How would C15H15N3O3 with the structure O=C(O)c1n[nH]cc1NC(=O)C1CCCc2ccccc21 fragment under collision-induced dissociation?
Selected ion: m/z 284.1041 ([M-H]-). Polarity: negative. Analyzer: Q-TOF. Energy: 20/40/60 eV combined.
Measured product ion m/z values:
strong (>30%): 240.114 108.021
medium (5-30%): 284.105 82.042
weak (<5%): 126.030
Ion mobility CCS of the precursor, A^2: 169.6
